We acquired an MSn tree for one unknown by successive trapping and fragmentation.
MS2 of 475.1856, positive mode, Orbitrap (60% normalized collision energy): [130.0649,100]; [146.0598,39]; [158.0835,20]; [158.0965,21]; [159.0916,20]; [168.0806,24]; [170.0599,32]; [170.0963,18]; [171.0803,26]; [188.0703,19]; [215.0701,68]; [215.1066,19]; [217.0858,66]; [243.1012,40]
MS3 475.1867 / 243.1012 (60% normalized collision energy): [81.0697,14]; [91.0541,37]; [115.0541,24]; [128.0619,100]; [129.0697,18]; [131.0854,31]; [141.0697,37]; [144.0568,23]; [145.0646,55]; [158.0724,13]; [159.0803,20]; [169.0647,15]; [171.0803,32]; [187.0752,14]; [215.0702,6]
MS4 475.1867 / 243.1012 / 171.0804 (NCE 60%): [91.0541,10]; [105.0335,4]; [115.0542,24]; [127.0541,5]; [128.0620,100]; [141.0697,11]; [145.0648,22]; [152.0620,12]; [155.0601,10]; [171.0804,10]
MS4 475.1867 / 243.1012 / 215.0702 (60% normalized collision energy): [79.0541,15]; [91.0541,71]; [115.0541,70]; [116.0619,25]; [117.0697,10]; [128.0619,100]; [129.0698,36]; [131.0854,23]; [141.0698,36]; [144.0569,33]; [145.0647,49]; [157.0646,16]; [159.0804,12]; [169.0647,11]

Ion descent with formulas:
C27H27N2O6+, minus C12H12N2O3 gives C15H15O3+, minus C3H4O2 gives C12H11O+
C27H27N2O6+, minus C12H12N2O3 gives C15H15O3+, minus C2H4 gives C13H11O3+
1. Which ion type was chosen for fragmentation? [M+H]+
2. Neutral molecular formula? C27H26N2O6
3. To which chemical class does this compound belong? Organic acids and derivatives / Carboxylic acids and derivatives
4. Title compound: EiM07-17202
5. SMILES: c1(OC(C)C(=O)NC(Cc2c[nH]c3ccccc23)C(=O)O)cc(C)cc2oc(=O)c3c(c12)CCC3
